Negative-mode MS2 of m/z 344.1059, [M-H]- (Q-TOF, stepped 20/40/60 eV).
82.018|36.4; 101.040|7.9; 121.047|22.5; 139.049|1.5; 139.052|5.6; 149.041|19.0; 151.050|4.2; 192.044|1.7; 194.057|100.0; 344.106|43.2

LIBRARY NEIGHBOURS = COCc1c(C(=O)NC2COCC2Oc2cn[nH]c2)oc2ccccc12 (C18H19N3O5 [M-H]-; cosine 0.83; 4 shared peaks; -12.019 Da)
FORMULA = C17H16FN3O4
SMILES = Cc1c(C(=O)NC2COCC2Oc2cn[nH]c2)oc2ccc(F)cc12
